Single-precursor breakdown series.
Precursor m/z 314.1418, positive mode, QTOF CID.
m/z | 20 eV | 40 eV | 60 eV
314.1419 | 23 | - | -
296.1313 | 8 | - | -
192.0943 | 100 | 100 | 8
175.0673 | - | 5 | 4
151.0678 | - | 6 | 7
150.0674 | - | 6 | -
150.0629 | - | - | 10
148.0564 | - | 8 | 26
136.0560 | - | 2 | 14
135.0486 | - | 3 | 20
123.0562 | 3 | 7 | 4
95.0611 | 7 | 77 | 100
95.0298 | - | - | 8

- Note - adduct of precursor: [M+H]+
- Peak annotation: 192.0943 C10H11FN3+
- what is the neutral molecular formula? C16H16FN5O
- Give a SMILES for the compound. c1(F)cccc(-n2nc(NC(=O)Cc3cc(C)[nH]n3)cc2C)c1
